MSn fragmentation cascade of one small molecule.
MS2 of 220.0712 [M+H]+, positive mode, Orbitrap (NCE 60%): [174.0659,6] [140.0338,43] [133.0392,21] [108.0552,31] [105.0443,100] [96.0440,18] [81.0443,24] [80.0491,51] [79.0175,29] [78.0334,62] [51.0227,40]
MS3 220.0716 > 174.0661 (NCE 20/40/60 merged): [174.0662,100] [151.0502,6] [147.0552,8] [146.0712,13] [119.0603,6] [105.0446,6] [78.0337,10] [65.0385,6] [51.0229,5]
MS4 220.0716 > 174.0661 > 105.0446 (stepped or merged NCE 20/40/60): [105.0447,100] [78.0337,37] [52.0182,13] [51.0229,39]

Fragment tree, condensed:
C10H10N3O3+ -(CH2O2)-> C9H8N3O+
- Empirical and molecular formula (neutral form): C10H9N3O3
- Proposed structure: Cn1cc(-n2cc(C(=O)O)ccc2=O)cn1
